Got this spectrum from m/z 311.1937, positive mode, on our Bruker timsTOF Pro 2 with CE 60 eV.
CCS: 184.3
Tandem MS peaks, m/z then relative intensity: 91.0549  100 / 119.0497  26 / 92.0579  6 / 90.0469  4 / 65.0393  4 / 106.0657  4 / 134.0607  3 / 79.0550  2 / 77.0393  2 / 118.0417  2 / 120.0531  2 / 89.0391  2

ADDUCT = [M+H]+
FORMULA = C17H24F2N2O
RDBE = 6
GROUPS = amide; secondary amine; benzene ring
SMILES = CCCNC(=O)c1cccc(CNC2CC(CF)(CF)C2)c1
